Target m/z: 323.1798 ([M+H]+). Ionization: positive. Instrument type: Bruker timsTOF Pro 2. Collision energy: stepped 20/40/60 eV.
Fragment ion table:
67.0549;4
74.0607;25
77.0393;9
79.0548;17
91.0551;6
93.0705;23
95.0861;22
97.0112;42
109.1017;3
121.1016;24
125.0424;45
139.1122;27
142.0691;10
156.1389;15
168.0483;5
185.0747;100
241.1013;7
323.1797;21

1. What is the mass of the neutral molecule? 322.1715
2. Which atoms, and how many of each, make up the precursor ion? C17H27N2O2S+
3. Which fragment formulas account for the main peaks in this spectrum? 185.0747 C8H13N2OS+; 139.1122 C9H15O+; 125.0424 C7H9S+; 121.1016 C9H13+; 97.0112 C5H5S+; 95.0861 C7H11+; 93.0705 C7H9+; 74.0607 C3H8NO+
4. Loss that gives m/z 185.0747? C9H14O
5. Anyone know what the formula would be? C17H26N2O2S
6. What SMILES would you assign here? CC(CNC(=O)NC1CCOC2(CCCC2)C1)c1ccsc1
7. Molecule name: 3-{6-oxaspiro[4.5]decan-9-yl}-1-[2-(thiophen-3-yl)propyl]urea
